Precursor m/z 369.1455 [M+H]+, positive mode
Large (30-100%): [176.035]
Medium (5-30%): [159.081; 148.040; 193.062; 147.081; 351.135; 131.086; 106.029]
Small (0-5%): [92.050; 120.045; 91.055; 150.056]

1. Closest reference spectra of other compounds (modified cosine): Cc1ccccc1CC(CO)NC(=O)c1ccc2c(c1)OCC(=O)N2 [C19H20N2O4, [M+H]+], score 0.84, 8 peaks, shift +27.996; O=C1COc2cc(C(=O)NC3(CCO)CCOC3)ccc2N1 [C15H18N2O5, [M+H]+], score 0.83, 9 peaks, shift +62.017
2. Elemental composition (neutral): C20H20N2O5
3. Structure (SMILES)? Cc1cccc(CC(CNC(=O)c2ccc3c(c2)OCC(=O)N3)C(=O)O)c1
4. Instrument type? Bruker timsTOF Pro 2
5. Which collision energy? stepped 20/40/60 eV
6. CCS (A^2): 186.2
